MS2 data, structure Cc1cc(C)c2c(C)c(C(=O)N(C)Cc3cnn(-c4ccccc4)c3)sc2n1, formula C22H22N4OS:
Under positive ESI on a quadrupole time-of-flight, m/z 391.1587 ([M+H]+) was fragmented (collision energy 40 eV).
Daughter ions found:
{"productMz": [128.050,130.065,157.077,176.053,177.061,178.068,188.118,204.048,206.051,233.075,235.091,391.158],
 "i": [4,6,89,53,27,13,4,100,8,20,42,27]}
Collision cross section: 195.2
